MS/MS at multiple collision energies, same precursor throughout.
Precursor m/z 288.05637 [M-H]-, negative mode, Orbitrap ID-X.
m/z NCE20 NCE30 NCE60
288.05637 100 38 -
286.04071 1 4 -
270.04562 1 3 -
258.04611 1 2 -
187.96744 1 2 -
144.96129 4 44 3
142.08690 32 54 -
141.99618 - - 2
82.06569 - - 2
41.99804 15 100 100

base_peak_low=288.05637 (C13H16Cl2NO2-); base_peak_high=41.99804 (CNO-)
{"fragments": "144.96129 C6H3Cl2-, 142.08690 C7H12NO2-, 41.99804 CNO-", "formula": "C13H17Cl2NO2", "smiles": "CC(C)CC(CO)NC(=O)c1cc(Cl)cc(Cl)c1"}
